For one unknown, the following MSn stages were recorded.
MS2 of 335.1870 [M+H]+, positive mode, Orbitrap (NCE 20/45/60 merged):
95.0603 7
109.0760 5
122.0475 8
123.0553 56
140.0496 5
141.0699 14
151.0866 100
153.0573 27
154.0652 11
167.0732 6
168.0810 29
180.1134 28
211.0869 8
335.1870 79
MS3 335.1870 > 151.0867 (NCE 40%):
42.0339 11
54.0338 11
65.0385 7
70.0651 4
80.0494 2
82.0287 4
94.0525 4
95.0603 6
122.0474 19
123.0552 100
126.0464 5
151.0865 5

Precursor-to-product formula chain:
C20H23N4O+ -(C12H12N2)-> C8H11N2O+
Give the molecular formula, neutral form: C20H22N4O. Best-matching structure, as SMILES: CCn1nc(C)c(C(=O)N2CC=C(c3ccc(C#N)cc3)CC2)c1C.
